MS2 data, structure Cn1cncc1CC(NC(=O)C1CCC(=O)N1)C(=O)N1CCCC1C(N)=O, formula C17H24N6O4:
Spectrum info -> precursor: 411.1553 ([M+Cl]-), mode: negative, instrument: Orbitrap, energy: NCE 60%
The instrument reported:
large: m/z 41.998 [CNO-], 109.040 [C5H5N2O-], 127.051 [C5H7N2O2-], 159.031, 166.038, 178.062 [C8H8N3O2-], 218.093 [C11H12N3O2-]
